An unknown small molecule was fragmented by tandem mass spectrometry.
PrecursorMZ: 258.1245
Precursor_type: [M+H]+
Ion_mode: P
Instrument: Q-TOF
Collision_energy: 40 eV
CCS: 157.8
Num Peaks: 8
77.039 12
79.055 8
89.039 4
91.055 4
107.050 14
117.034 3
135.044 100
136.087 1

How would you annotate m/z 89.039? C7H5+. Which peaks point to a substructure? 91.055 = benzyl/tropylium, 77.039 = phenyl. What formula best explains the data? C14H15N3O2. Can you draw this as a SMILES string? Cc1cc(C)nc(NCc2cccc(C(=O)O)c2)n1. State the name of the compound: 3-{[(4,6-dimethylpyrimidin-2-yl)amino]methyl}benzoic acid.
